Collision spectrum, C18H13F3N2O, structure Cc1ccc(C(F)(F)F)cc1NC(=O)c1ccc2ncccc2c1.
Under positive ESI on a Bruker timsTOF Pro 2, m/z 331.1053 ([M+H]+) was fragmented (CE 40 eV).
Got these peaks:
         n        m/z norm. int.
================================
         1    128.050        134
         2    129.058        999
         3    155.060         20
         4    156.045        630
         5    311.099         39
         6    313.095         50
         7    331.106        523
CCS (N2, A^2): 177.2
